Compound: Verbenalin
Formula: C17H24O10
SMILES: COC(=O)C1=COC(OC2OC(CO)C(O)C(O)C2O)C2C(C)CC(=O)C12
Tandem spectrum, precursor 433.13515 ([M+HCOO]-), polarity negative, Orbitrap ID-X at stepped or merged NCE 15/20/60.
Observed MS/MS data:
strong, 30-100%: 44.99779 [CHO2-] 101.02397 [C4H5O3-] 225.07621 [C11H13O5-]. medium, 5-30%: 68.99766 [C3HO2-] 179.05580 [C6H11O6-] 433.13361.
